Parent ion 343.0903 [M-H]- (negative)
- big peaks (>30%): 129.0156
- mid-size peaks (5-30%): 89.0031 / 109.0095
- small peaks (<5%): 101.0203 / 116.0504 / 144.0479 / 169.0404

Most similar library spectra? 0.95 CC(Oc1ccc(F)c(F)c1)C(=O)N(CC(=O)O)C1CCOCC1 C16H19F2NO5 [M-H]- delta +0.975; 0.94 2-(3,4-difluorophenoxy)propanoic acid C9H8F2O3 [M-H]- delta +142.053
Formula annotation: C18H14F2N2O3
What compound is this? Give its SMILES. O=C(NCCOc1ccc(F)c(F)c1)c1cc2ccccc2c(=O)[nH]1
Instrument: Bruker timsTOF Pro 2
Energy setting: 60 eV
CCS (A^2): 255.8
